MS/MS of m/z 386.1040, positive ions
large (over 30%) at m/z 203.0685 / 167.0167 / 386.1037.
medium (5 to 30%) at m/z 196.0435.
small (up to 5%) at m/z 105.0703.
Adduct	[M+H]+
Formula	C18H18F3NO3S
Smiles	Cc1ccc(CNC(=O)c2cc3c(s2)CCOC3)c(OCC(F)(F)F)c1
Name	N-{[4-methyl-2-(2,2,2-trifluoroethoxy)phenyl]methyl}-4H,6H,7H-thieno[3,2-c]pyran-2-carboxamide
Instrument	Bruker timsTOF Pro 2
Collision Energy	20 eV
Ccs	188.9
